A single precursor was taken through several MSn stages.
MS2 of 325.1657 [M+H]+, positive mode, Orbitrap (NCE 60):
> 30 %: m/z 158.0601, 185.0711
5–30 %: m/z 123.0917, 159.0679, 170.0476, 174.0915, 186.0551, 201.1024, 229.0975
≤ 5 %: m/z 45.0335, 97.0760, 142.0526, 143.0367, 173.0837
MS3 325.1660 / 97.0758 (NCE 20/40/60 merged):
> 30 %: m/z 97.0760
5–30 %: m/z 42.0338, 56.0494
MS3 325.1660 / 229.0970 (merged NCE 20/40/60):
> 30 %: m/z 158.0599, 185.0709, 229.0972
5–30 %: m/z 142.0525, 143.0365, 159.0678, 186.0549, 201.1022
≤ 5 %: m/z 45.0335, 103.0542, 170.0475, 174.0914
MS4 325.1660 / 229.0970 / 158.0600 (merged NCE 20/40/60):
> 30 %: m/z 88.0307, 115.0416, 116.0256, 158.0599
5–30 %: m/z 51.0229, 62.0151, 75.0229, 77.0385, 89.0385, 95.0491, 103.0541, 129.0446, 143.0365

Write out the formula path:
C18H21N4O2+, minus C13H12N2O2 gives C5H9N2+
C18H21N4O2+, minus C5H8N2 gives C13H13N2O2+, minus C3H5NO gives C10H8NO+
formula: C18H20N4O2
smiles: COc1ccc2nccc(C(=O)NCCn3nc(C)cc3C)c2c1
